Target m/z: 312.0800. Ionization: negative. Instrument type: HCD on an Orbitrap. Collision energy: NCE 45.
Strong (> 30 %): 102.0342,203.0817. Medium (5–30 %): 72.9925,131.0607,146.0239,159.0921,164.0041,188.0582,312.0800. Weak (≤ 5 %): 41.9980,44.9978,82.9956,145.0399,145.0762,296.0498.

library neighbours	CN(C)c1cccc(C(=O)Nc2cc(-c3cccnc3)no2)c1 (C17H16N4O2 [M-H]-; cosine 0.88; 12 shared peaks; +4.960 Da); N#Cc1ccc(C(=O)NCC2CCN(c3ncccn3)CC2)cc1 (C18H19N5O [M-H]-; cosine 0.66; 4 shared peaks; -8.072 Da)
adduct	[M-H]-
formula	C16H15N3O2S
name	4-(DIMETHYLAMINO)-N-[3-(THIOPHEN-2-YL)-1,2-OXAZOL-5-YL]BENZAMIDE
smiles	CN(C)c1ccc(C(=O)Nc2cc(-c3cccs3)no2)cc1
